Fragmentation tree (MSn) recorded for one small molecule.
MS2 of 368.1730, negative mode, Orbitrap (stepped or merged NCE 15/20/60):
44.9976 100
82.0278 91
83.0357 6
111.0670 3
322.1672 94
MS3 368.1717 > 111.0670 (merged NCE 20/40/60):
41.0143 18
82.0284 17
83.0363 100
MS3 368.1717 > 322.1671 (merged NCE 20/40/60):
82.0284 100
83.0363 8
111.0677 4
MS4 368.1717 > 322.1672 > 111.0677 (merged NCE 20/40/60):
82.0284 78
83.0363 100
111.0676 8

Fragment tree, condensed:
C19H22N5O3- -(CH2O2)-> C18H20N5O-
{"adduct": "[M+HCOO]-", "formula": "C18H21N5O", "smiles": "n1cnc(NCc2ccc(NCc3ccc(OCC)cc3)cc2)[nH]1"}
